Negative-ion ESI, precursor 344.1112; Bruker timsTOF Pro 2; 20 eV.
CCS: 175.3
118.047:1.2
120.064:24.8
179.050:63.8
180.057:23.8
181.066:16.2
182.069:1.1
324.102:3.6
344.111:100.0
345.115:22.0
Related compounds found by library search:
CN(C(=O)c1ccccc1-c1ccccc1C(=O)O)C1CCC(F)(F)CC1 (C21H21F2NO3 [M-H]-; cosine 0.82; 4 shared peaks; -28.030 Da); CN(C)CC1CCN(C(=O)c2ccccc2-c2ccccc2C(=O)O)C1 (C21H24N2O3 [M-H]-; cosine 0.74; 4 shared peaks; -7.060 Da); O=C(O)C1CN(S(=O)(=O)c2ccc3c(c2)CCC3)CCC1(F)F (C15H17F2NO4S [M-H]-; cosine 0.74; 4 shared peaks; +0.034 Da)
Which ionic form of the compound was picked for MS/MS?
[M-H]-
Provide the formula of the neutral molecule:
C19H17F2NO3
Parent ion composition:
C19H16F2NO3-
Assigned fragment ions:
181.066 C13H9O-; 179.050 C13H7O-; 120.064 C5H8F2N-
Identify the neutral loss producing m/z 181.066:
C6H7F2NO2
Hydrogen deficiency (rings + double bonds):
11
SMILES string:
O=C(O)c1ccccc1-c1ccccc1C(=O)N1CCCC(F)(F)C1
